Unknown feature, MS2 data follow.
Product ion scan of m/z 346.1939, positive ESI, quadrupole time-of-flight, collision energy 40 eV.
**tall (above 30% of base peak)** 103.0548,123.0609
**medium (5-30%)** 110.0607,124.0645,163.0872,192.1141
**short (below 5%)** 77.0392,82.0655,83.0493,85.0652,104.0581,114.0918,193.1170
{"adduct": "[M+H]+", "formula": "C19H24FN3O2", "groups": "methoxy; tertiary amine; benzene ring; piperidine; aryl fluoride", "smiles": "c1ccc(F)c(C(C)N2CCC(OC)(c3nc(C4CC4)no3)CC2)c1", "name": "4-(3-cyclopropyl-1,2,4-oxadiazol-5-yl)-1-[1-(2-fluorophenyl)ethyl]-4-methoxypiperidine"}
